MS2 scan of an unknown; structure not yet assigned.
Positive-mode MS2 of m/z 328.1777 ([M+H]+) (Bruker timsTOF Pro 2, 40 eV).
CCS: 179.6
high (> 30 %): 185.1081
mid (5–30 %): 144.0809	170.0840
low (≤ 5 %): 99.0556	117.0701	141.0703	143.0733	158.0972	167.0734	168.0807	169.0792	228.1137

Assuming [M+H]+, what neutral mass results? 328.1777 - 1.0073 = 327.1704 Da.
Of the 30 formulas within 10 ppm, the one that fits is C17H21N5O2 (+2.7 ppm, RDBE 10).
The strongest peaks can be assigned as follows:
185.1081 C12H13N2+, loss of C5H9N3O2
170.0840 C11H10N2+, loss of C6H12N3O2
168.0807 C12H10N+, loss of C5H12N4O2
Product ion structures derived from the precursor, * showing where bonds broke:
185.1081 *Cc1ccccc1-n1nc(C)cc1C
170.0840 *c1ccccc1-n1nc(C)cc1C
The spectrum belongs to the C17H21N5O2 compound Cc1cc(C)n(-c2ccccc2CNC(=O)N2CCNC(=O)C2)n1.
